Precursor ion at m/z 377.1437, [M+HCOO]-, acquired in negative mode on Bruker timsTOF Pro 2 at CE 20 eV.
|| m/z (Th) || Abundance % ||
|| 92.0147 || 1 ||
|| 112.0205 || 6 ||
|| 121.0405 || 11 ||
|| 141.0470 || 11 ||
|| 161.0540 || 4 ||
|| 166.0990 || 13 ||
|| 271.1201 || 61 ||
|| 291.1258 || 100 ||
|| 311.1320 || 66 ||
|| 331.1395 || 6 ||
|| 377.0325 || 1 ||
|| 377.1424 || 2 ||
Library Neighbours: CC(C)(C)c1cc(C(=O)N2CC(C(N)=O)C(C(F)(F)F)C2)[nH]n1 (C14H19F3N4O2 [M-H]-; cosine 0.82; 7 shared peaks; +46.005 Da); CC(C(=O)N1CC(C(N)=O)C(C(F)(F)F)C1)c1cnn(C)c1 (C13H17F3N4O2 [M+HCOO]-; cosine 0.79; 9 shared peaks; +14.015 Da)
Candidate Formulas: C19H22ClFN2 (-0.2 ppm), C14H19F3N4O2 (-1.5 ppm), C18H27Cl2F (-5.7 ppm), C19H21FO4 (+9.4 ppm); 51 CHNOPSFCl formulas within 10 ppm
Formula: C14H19F3N4O2
Fragments: 331.1395 C14H18F3N4O2-, 311.1320 C14H17F2N4O2-, 291.1258 C14H16FN4O2-, 271.1201 C14H15N4O2-, 166.0990 C8H12N3O-, 141.0470 C6H6FN2O-, 121.0405 C6H5N2O-, 112.0205 C5H3FNO-
Rdbe: 6
Smiles: CC(C)n1ccc(CC(=O)N2CC(C(N)=O)C(C(F)(F)F)C2)n1
